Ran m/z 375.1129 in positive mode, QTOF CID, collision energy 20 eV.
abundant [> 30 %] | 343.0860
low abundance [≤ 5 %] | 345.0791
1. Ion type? [M+H]+
2. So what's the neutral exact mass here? 374.1049
3. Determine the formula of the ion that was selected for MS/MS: C17H19N4O4S+
4. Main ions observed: 343.0860 C16H15N4O3S+
5. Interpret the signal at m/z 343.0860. C16H15N4O3S+
6. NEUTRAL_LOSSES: CH4O (methanol) to 343.0860
7. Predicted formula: C17H18N4O4S
8. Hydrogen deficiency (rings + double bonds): 11
9. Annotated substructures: methoxy; aniline nitrogen; sulfonamide; benzene ring
10. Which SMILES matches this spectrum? COCc1cccc(S(=O)(=O)Nc2cccc(-n3cn[nH]c3=O)c2C)c1
